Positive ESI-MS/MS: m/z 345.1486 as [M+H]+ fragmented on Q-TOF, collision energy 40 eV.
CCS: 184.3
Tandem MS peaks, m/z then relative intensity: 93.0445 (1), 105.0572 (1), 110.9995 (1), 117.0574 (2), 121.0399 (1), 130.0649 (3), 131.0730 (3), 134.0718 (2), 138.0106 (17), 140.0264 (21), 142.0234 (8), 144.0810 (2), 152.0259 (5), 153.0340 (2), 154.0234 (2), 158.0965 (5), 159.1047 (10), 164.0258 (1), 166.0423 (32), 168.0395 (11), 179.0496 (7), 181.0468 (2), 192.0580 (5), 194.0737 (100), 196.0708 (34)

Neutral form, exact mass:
344.1404
Which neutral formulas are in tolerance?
C18H21ClN4O (+2.7 ppm), C17H22F2O5 (-6.4 ppm), C11H17F5N6O (+8.5 ppm); 71 CHNOPSFCl formulas within 10 ppm
What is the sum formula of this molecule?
C18H21ClN4O
Product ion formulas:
194.0737 C11H13ClN+, 192.0580 C11H11ClN+, 166.0423 C9H9ClN+, 159.1047 C11H13N+, 158.0965 C11H12N+, 152.0259 C8H7ClN+, 140.0264 C7H7ClN+, 138.0106 C7H5ClN+
Structure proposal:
Cc1cnc(C(=O)N(C)C2CCN(c3ccc(Cl)cc3)CC2)cn1
